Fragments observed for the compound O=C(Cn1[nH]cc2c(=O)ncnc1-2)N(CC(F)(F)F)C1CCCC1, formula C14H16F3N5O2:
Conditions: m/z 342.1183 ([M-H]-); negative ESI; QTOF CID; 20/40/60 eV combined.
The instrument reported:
> 119.0128 <3>
> 120.0205 <5> <C5H2N3O->
> 144.0204 <3>
> 145.0160 <10>
> 147.0314 <31> <C6H3N4O->
> 171.0315 <10>
> 174.0186 <8>
> 175.0262 <9> <C7H3N4O2->
> 187.0262 <6> <C8H3N4O2->
> 191.0375 <13>
> 213.0291 <13>
> 254.1051 <9> <C13H12N5O->
> 282.0999 <13> <C14H12N5O2->
> 302.1056 <78> <C14H13FN5O2->
> 322.1119 <7> <C14H14F2N5O2->
> 342.1181 <100> <C14H15F3N5O2->
CCS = 170.8
